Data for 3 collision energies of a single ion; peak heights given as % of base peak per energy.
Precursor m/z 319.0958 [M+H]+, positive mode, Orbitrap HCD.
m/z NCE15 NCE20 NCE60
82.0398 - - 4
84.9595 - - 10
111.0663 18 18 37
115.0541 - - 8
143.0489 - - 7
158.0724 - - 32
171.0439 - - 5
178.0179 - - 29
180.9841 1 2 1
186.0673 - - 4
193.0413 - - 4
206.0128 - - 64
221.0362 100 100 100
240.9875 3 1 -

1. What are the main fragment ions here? 221.0362 C12H10ClO2+; 178.0179 C10H7ClO+; 111.0663 C4H7N4+
2. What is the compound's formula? C15H15ClN4O2
3. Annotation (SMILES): COc1ccc(-c2ccc(CNc3n[nH]c(C)n3)o2)cc1Cl
